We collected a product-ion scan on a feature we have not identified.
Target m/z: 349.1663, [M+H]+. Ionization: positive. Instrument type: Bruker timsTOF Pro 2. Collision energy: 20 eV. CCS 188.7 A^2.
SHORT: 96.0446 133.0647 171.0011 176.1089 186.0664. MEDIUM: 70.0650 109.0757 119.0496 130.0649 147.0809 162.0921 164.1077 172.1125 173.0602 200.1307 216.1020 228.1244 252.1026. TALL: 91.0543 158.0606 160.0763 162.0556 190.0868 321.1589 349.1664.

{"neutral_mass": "348.1586", "precursor_ion": "C20H21N4O2+", "fragments": "190.0868 C11H12NO2+, 173.0602 C11H9O2+, 162.0556 C9H8NO2+, 160.0763 C10H10NO+, 158.0606 C10H8NO+, 147.0809 C10H11O+, 119.0496 C8H7O+, 91.0543 C7H7+", "diagnostic_ions": "91.0543 = benzyl/tropylium, 70.0650 = pyrrolinium (proline/pyrrolidine immonium)", "formula": "C20H20N4O2", "rdbe": "13", "groups": "amide; benzene ring; pyrrolidine", "smiles": "c1ccccc1OC1CCN(C(=O)c2cn(Cc3ccccc3)nn2)C1"}
